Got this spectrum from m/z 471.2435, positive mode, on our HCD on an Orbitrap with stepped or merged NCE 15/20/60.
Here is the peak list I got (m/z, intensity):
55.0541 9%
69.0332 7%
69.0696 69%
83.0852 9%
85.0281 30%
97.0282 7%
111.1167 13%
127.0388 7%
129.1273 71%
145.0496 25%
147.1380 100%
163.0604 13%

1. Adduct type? [M+H]+
2. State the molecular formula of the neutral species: C20H38O12
3. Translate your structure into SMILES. CC(C)CCC(O)CCOC1OC(CO)C(O)C(O)C1OC1OC(CO)C(O)C(O)C1O
